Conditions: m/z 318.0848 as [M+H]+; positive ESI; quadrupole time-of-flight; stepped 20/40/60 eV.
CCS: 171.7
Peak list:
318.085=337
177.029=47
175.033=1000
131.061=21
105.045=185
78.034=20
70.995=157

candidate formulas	C14H7N9O (+0.5 ppm), C14H15N5S2 (+2.0 ppm), C13H20ClN3S2 (-3.8 ppm), C13H11N5O5 (+4.7 ppm), C11H16F4NO3P (-9.0 ppm); 61 CHNOPSFCl formulas within 10 ppm
formula	C14H15N5S2
precursor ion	C14H16N5S2+
fragments	175.033 C9H7N2S+
rdbe	10
name	5-(propan-2-yl)-N-{[2-(pyridin-2-yl)-1,3-thiazol-4-yl]methyl}-1,3,4-thiadiazol-2-amine
smiles	CC(C)c1nnc(NCc2csc(-c3ccccn3)n2)s1
